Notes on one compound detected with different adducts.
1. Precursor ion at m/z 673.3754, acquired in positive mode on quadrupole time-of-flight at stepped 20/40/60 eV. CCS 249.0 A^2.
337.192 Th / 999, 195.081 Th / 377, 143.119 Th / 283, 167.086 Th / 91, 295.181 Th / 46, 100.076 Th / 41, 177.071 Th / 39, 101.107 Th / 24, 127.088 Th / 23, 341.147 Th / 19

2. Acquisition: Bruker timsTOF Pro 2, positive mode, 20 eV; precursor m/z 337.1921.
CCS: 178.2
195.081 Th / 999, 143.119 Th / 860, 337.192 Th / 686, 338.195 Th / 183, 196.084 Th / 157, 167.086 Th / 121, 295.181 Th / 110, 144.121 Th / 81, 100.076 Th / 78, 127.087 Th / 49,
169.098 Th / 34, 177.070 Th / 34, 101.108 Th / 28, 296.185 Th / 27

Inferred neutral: 336.1841 from 673.3754 as [2M+H]+, 336.1848 from 337.1921 as [M+H]+
Anyone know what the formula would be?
C21H24N2O2
Can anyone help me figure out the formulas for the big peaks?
from the [2M+H]+ precursor, 337.192 C21H25N2O2+; 295.181 C19H23N2O+; 195.081 C14H11O+; 167.086 C13H11+; 143.119 C7H15N2O+
Elucidated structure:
c1cc(C2CC2C(=O)N2CCCN(C(C)=O)CC2)c2ccccc2c1
